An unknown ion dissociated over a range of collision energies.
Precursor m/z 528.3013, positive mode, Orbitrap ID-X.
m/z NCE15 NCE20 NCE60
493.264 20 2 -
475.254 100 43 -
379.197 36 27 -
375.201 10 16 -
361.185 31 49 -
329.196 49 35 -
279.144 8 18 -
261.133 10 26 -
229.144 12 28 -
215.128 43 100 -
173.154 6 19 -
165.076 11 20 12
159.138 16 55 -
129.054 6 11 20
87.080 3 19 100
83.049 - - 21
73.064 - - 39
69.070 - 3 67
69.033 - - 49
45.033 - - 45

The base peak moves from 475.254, C23H39O10+, at the lowest energy to 87.080, C5H11O+, at the highest.
{"adduct": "[M+NH4]+", "formula": "C23H42O12", "smiles": "CCC(C)C(O)C(=O)OC(C(=O)OC(C(=O)OCC(O)C(O)C(O)C(O)CO)C(C)CC)C(C)C"}
